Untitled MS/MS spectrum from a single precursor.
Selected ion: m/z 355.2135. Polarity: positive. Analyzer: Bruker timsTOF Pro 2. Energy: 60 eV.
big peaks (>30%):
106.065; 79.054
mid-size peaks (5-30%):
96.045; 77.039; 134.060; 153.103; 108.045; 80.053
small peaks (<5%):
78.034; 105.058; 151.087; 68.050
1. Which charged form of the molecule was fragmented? [M+H]+
2. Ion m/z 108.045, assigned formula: C6H6NO+
3. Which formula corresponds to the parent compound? C20H26N4O2
4. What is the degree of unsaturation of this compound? 10
5. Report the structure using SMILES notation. CN(C)Cc1cc(OC2CCN(C(=O)c3cc[nH]c3C3CC3)C2)ccn1
